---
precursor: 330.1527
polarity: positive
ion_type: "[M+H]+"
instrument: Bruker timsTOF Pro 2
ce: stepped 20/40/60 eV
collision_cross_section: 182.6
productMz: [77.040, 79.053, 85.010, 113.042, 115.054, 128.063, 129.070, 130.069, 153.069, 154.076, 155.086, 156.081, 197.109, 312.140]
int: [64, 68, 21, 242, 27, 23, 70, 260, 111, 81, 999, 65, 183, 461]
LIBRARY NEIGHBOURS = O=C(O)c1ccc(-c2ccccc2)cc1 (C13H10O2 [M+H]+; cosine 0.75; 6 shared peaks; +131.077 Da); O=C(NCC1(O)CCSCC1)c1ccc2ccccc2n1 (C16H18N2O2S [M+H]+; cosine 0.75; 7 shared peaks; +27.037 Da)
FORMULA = C19H23NO2S
DIAGNOSTIC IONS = 77.040 = phenyl
GROUPS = amide; alcohol; thioether; benzene ring
SMILES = CC(C(=O)NCC1(O)CCSCC1)c1ccc2ccccc2c1
